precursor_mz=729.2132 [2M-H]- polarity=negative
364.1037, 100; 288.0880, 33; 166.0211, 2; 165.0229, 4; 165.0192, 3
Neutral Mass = 365.1097
Formula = C18H20FNO4S
Smiles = COCC1(C(=O)O)CCN(C(=O)c2sc3cc(F)ccc3c2C)CC1
Instrument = Bruker timsTOF Pro 2
Collision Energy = 40 eV
Ccs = 273.0
